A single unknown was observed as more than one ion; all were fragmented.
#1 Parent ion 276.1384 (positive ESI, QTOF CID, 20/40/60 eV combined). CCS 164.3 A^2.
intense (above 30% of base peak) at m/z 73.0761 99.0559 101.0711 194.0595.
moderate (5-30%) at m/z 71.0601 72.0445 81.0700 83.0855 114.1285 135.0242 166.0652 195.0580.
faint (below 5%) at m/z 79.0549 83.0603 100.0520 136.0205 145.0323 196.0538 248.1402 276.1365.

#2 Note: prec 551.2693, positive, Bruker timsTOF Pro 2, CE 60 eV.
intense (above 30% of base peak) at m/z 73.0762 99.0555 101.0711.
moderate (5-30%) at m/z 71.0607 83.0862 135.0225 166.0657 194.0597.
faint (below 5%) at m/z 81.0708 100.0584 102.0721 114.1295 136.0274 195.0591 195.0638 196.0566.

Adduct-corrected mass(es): 275.1311 from 276.1384 as [M+H]+, 275.1310 from 551.2693 as [2M+H]+.
formula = C11H21N3O3S
fragments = from the [M+H]+ precursor, 194.0595 C5H12N3O3S+; 101.0711 C4H9N2O+; 99.0559 C4H7N2O+; 83.0855 C6H11+; 73.0761 C3H9N2+
smiles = CN(C1CCCCC1)S(=O)(=O)N1CCNC(=O)C1
